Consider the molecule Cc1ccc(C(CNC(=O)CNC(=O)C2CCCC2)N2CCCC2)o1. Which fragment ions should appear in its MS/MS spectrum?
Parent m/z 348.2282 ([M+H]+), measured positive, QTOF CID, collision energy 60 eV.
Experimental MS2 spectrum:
| Peak m/z | rel_int (%) |
| ---: | ---: |
| 69.0701 | 100 |
| 72.0810 | 10 |
| 77.0387 | 9 |
| 79.0544 | 17 |
| 80.0499 | 5 |
| 81.0336 | 9 |
| 81.0570 | 3 |
| 81.0700 | 5 |
| 82.0655 | 24 |
| 95.0494 | 4 |
| 96.0812 | 7 |
| 97.0649 | 45 |
| 98.0967 | 15 |
| 106.0654 | 19 |
| 107.0495 | 10 |
| 124.0758 | 24 |
